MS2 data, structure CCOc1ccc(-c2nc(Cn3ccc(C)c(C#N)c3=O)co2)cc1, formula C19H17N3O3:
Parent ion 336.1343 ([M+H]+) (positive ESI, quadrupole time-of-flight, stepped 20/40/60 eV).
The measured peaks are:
91.055|39%,119.050|56%,146.060|8%,147.081|91%,174.092|24%,202.087|100%,336.134|6%
